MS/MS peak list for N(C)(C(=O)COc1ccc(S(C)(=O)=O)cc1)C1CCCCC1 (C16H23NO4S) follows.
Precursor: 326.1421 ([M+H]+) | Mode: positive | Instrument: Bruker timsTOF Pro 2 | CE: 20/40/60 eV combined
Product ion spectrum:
n | Mass | INTENSITY | assignment
1 | 78.047 | 3 | C6H6+
2 | 106.042 | 6 | C7H6O+
3 | 107.050 | 5 | C7H7O+
4 | 155.017 | 4 | C7H7O2S+
5 | 183.023 | 4 | 
6 | 185.027 | 27 | C8H9O3S+
7 | 244.065 | 96 | C10H14NO4S+
8 | 326.143 | 100 | C16H24NO4S+
